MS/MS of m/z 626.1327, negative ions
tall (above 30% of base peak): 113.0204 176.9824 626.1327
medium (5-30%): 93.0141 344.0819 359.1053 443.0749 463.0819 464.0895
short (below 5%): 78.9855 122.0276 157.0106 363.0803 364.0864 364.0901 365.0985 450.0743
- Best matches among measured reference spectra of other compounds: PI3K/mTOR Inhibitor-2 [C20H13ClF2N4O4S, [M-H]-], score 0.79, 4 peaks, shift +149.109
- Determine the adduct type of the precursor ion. [M-H]-
- Proposed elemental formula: C29H27F2N5O5S2
- Annotated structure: N1(CC#Cc2ccnc3ccc(-c4cnc(OC)c(NS(=O)(=O)c5ccc(F)cc5F)c4)cc23)CCN(S(C)(=O)=O)CC1
- Instrument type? Orbitrap ID-X
- Which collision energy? NCE 20/45/60 merged
